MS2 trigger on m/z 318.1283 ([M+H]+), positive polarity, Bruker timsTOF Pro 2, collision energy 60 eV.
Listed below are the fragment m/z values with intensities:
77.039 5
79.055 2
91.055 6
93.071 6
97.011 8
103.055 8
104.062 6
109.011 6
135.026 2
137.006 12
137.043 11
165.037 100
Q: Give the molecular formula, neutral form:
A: C16H19N3O2S
Q: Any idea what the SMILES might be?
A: n1oc(C)nc1C1CCCN1C(=O)c1cc2c(s1)CCCC2
Q: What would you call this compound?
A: 5-methyl-3-[1-(4,5,6,7-tetrahydro-1-benzothiophene-2-carbonyl)pyrrolidin-2-yl]-1,2,4-oxadiazole
